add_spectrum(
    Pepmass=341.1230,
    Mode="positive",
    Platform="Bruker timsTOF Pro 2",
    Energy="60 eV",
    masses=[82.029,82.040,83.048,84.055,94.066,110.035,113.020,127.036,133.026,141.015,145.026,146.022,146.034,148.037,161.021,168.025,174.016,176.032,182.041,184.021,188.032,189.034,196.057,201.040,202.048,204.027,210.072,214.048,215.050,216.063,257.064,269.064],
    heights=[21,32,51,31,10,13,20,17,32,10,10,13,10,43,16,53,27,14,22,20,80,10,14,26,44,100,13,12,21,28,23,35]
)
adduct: [M+H]+
candidate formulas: C15H15F3N4O2 (+3.0 ppm), C10H16N10O2S (-6.2 ppm), C16H21ClN2O4 (-9.6 ppm), C21H13FN4 (+9.7 ppm); 74 CHNOPSFCl formulas within 10 ppm
formula: C15H15F3N4O2
smiles: Cn1nncc1C(=O)N1CC(C)(C)Oc2ccc(C(F)(F)F)cc21
